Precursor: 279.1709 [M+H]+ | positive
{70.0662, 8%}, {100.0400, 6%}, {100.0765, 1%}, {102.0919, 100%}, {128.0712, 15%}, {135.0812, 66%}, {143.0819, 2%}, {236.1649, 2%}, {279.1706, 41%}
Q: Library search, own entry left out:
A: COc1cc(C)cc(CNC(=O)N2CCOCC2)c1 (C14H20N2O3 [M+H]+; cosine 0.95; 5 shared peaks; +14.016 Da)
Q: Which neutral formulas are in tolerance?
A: C15H22N2O3 (+2.1 ppm), C13H27O4P (-3.9 ppm), C14H27ClO3 (-4.5 ppm), C13H19FN6 (-6.8 ppm), C15H25ClF2 (+8.4 ppm); 12 CHNOPSFCl formulas within 10 ppm
Q: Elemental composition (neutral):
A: C15H22N2O3
Q: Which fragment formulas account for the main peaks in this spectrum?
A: 135.0812 C9H11O+; 128.0712 C6H10NO2+; 102.0919 C5H12NO+
Q: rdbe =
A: 6
Q: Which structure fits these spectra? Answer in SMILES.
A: COc1cc(C)cc(CNC(=O)N2CCC(OC)C2)c1
Q: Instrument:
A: Bruker timsTOF Pro 2
Q: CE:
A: 20 eV
Q: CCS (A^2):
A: 168.9
